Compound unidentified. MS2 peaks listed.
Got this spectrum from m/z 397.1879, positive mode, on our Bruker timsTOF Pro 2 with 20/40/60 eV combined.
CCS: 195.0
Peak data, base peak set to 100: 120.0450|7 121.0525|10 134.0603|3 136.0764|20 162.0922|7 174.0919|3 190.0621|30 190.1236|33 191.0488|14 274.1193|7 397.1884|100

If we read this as [M+H]+, the neutral should be 397.1879 - 1.0073 = 396.1806 Da.
A 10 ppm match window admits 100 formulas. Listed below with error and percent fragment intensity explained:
C12H26FN8O4P +1.9 ppm, 100%
C21H24N4O4 +2.2 ppm, 100%
C11H22F2N10O4 +3.2 ppm, 100%
Candidate C21H24N4O4 preferred (+2.2 ppm, RDBE 12); candidates such as C11H22F2N10O4 achieve the same coverage only with more heteroatom kinds.
Diagnostic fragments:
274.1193 C14H16N3O3+, loss of C7H9NO
190.1236 C12H16NO+, loss of C9H9N3O3
190.0621 C9H8N3O2+, loss of C12H17NO2
174.0919 C11H12NO+, loss of C10H13N3O3
162.0922 C10H12NO+, loss of C11H13N3O3
136.0764 C8H10NO+, loss of C13H15N3O3
120.0450 C7H6NO+, loss of C14H19N3O3
Confirmed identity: N-[1-(2-methoxyphenyl)piperidin-4-yl]-3,6-dimethyl-4-oxo-3H,4H-furo[2,3-d]pyrimidine-5-carboxamide, C21H24N4O4, COc1ccccc1N1CCC(NC(=O)c2c(C)oc3ncn(C)c(=O)c23)CC1
